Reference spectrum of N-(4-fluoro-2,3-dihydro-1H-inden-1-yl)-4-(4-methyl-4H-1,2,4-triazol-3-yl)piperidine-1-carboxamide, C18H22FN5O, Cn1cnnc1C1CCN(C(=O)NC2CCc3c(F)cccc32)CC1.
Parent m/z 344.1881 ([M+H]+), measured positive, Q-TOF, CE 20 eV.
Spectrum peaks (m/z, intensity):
minor: m/z 344.1885 [C18H23FN5O+]
moderate: m/z 135.0611 [C9H8F+]
major: m/z 193.1092 [C9H13N4O+] 210.1357 [C9H16N5O+]
CCS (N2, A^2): 182.3
